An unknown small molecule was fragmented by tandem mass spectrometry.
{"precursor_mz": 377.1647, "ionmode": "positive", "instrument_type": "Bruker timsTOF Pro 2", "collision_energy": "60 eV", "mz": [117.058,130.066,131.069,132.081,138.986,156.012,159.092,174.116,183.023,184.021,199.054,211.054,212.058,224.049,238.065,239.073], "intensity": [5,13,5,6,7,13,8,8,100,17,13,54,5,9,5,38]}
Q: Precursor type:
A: [M+H]+
Q: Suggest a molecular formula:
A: C18H24N4O3S
Q: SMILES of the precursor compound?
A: NS(=O)(=O)c1ccc(N2CCN(Cc3noc4c3CCCC4)CC2)cc1
